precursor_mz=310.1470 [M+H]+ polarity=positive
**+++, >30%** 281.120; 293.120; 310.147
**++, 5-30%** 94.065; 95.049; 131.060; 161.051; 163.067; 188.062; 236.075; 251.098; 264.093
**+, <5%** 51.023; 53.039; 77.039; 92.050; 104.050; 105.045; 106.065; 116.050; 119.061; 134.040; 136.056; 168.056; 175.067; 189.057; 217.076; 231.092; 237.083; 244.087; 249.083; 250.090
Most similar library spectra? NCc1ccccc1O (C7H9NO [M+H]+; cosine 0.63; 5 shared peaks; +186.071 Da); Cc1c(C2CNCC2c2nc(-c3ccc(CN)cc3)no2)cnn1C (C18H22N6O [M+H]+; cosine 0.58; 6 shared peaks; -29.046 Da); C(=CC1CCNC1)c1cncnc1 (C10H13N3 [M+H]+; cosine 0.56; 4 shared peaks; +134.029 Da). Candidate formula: C17H16FN5. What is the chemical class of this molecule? Phenylmethylamines. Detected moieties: primary amine; aniline nitrogen; benzene ring; pyrimidine; aryl fluoride. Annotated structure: N(c1ccc(CN)cc1)c1ncc(F)c(Nc2ccccc2)n1. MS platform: Orbitrap ID-X, MSn scans merged into one pseudo-MS2. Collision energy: stepped or merged NCE 20/40/45/60.
